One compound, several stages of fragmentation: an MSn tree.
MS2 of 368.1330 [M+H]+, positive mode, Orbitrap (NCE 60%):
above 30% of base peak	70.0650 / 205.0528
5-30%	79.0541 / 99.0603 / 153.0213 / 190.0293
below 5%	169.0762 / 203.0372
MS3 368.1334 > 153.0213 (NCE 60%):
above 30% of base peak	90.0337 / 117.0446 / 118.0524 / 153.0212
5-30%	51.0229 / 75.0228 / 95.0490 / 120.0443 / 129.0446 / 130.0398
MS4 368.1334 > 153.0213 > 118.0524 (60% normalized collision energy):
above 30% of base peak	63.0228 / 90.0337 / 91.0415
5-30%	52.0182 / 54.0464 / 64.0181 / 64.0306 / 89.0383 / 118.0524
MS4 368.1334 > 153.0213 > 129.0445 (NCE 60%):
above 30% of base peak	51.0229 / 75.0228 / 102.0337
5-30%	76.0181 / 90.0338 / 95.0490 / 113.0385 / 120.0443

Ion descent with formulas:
C18H21ClF2N3O+ -(C11H15F2NO)-> C7H6ClN2+ -(Cl)-> C7H6N2+
Formula: C18H20ClF2N3O
Smiles: O=C(C1CCC(F)(F)CC1)N1CCCC1c1nc2ccc(Cl)cc2[nH]1
